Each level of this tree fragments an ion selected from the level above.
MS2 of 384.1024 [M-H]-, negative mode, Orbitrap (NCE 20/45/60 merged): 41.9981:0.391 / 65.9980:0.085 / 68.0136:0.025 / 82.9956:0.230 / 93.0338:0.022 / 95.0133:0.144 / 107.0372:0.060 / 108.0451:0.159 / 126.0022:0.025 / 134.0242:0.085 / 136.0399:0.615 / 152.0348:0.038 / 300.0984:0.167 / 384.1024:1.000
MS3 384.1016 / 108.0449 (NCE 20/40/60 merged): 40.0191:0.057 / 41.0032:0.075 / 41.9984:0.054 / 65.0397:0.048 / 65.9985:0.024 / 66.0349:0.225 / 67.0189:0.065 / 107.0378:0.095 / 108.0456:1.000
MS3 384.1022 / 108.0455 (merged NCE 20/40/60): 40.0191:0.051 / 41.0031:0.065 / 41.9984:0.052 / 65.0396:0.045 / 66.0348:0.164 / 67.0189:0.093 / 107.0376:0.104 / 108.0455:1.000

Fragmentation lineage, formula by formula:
C19H18N3O4S-, minus C13H12N2O3S gives C6H6NO-
C19H18N3O4S-, minus C13H12N2O3S gives C6H6NO-
formula: C19H19N3O4S
smiles: O=C(NC1CC2CC1N(C(=O)Nc1ccc3c(c1)OCO3)C2)c1cccs1
